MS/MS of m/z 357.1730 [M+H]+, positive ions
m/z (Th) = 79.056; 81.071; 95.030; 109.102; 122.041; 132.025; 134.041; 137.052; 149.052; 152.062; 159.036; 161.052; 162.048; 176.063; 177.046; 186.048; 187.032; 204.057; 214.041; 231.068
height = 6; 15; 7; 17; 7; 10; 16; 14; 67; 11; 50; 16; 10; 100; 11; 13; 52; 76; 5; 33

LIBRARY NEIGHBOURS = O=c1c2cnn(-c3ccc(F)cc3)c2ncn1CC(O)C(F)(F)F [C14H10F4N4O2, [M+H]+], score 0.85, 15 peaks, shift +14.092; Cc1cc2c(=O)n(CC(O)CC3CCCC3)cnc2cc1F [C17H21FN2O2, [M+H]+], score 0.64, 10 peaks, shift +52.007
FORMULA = C19H21FN4O2
FRAGMENTS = 231.068 C11H8FN4O+; 214.041 C11H5FN3O+; 109.102 C8H13+; 95.030 C6H4F+; 81.071 C6H9+
SMILES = C1(O)(Cn2cnc3c(cnn3-c3ccc(F)cc3)c2=O)CCC(C)CC1
INSTRUMENT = Bruker timsTOF Pro 2
COLLISION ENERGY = 60 eV
CCS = 187.9
